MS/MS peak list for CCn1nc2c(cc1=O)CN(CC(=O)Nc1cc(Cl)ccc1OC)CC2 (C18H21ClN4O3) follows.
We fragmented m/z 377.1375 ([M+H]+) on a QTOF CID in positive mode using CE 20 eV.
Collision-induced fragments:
m/z|Height|annotation
192.1136|100|C10H14N3O+
377.1378|33|C18H22ClN4O3+
179.1055|15|
178.0979|9|C9H12N3O+
CCS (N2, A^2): 202.0
